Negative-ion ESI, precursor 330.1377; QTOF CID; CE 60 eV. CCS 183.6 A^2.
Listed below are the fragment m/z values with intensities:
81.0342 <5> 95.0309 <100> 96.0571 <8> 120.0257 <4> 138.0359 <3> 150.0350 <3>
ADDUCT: [M-H]-
CANDIDATE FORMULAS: C16H18FN5O2 (+1.6 ppm), C19H25NS2 (+6.4 ppm), C11H21N7O3S (+7.0 ppm), C11H25NO10 (-8.7 ppm), C14H17F4N5 (+9.0 ppm); 44 CHNOPSFCl formulas within 10 ppm
FORMULA: C16H18FN5O2
FRAGMENTS: 96.0571 C4H6N3-, 95.0309 C6H4F-, 81.0342 C5H5O-
SMILES: Cn1nccc1NC(=O)N1CCN(C(=O)c2ccc(F)cc2)CC1
